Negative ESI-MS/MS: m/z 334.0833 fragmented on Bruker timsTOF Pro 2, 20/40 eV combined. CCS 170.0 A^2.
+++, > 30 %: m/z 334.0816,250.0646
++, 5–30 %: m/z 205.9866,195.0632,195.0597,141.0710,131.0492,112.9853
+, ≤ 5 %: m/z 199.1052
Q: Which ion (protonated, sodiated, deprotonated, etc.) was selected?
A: [M-H]-
Q: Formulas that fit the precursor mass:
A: C15H17ClF3NO2 (+1.7 ppm), C14H17F3NO3P (+2.3 ppm), C18H16ClF2NO (+5.2 ppm), C10H14FN5O7 (+8.5 ppm), C8H16F3N5O4S (+9.2 ppm); 81 CHNOPSFCl formulas within 10 ppm
Q: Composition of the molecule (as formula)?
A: C15H17ClF3NO2
Q: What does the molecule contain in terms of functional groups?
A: amide, benzene ring, trifluoromethyl, aryl chloride
Q: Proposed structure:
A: O=C(CC(F)(F)F)NCC1(c2ccccc2Cl)CCOCC1
